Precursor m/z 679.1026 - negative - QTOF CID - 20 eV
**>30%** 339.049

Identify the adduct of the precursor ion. [2M-H]-
Give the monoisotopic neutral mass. 340.0551
Which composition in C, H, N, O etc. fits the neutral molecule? C14H16N2O4S2
Write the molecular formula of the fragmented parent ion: C28H31N4O8S4-
SMILES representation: CC1CCCN(S(=O)(=O)c2cnc3ccsc3c2)C1C(=O)O
